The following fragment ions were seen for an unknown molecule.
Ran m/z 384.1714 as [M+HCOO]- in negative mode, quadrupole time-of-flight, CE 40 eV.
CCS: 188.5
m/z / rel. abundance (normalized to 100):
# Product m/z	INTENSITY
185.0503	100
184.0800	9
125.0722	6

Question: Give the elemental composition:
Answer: C15H25N5O2S
Question: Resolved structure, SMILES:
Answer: CC(Sc1nnnn1C1CCOCC1)C(=O)NC1CCCCC1
Question: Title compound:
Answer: N-cyclohexyl-2-{[1-(oxan-4-yl)-1H-1,2,3,4-tetrazol-5-yl]sulfanyl}propanamide
